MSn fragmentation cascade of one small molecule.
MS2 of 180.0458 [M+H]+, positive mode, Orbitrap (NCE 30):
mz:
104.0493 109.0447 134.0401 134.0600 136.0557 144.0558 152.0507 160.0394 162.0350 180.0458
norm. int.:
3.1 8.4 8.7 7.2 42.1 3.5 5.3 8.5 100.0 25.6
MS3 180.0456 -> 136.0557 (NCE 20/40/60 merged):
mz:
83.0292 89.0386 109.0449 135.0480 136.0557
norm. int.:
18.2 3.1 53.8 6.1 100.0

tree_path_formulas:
C9H7FNO2+ -(CO2)-> C8H7FN+
Empirical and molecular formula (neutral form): C9H6FNO2
Structure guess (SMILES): O=C(O)c1c[nH]c2cccc(F)c12
Name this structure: 4-FLUORO-1H-INDOLE-3-CARBOXYLIC ACID
